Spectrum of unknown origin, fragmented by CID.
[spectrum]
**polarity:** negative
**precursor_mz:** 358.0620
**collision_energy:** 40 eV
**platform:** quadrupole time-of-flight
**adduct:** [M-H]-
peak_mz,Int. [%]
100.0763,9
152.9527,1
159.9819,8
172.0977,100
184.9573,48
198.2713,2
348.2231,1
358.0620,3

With [M-H]- as the ion type, we get M = 358.0620 + 1.0073 = 359.0693.
Candidates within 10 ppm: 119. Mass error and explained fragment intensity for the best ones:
C10H16F2N3O7P -0.3 ppm, 98%
C16H19Cl2NO4 +0.5 ppm, 98%
C11H16ClF2N3O6 -0.8 ppm, 98%
Candidate C16H19Cl2NO4 preferred (+0.5 ppm, RDBE 7); candidates such as C10H16F2N3O7P achieve the same coverage only with more heteroatom kinds.
MS2 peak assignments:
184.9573 C8H3Cl2O-, loss of C8H15NO3
172.0977 C8H14NO3-, loss of C8H4Cl2O
100.0763 C5H10NO-, loss of C11H8Cl2O3
Note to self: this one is C1(N(CCC(=O)O)C(=O)Cc2ccc(Cl)c(Cl)c2)CCOCC1, C16H19Cl2NO4.
